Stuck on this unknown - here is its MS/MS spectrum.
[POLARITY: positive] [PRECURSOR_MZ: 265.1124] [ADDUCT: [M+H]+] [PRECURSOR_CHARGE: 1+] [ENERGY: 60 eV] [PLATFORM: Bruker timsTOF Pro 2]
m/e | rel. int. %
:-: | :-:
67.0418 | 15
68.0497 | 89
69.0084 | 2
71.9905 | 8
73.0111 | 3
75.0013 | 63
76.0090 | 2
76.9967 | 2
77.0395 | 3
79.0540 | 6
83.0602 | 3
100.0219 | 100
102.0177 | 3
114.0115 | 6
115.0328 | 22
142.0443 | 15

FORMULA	C12H16N4OS
SMILES	C=C1CC(CNC(=O)Nc2nc(C3CC3)ns2)C1
NAME	1-(3-cyclopropyl-1,2,4-thiadiazol-5-yl)-3-[(3-methylidenecyclobutyl)methyl]urea
